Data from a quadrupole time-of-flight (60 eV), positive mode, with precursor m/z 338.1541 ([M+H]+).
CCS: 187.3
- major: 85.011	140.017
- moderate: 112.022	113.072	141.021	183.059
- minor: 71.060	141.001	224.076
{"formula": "C16H23N3O3S", "smiles": "Cc1cc(NC(=O)C(C)(C)C)sc1C(=O)N1CCNC(=O)C1C", "name": "2,2-dimethyl-N-[4-methyl-5-(2-methyl-3-oxopiperazine-1-carbonyl)thiophen-2-yl]propanamide"}
